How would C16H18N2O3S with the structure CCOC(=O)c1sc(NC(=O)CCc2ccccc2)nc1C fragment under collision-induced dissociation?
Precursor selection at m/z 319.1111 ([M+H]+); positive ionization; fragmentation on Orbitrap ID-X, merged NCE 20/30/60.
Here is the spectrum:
73.0103 / 3; 88.0211 / 2; 91.0538 / 5 C7H7+; 105.0696 / 23 C8H9+; 115.0320 / 8 C4H7N2S+
159.0219 / 96 C5H7N2O2S+; 180.9842 / 3; 187.0534 / 100 C7H11N2O2S+; 319.1110 / 29 C16H19N2O3S+
